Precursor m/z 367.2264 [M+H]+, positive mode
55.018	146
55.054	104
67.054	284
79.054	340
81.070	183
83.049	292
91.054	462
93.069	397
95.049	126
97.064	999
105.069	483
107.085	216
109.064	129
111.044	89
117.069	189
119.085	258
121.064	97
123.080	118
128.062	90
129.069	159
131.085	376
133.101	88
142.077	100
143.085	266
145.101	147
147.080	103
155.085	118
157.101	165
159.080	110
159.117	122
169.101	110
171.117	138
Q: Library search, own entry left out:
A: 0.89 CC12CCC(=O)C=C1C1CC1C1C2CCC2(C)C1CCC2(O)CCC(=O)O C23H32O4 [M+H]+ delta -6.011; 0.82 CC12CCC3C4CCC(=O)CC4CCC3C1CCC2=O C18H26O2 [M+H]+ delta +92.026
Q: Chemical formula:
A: C24H30O3
Q: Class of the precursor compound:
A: Steroid lactones
Q: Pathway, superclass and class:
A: Terpenoids / Steroids
Q: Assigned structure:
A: CC12CCC(=O)C=C1C1CC1C1C2CCC2(C)C1C1CC1C21CCC(=O)O1
Q: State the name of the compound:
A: Drospirenone
Q: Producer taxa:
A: Macaca fascicularis
Q: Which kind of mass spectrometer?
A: Orbitrap ID-X
Q: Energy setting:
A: NCE 60
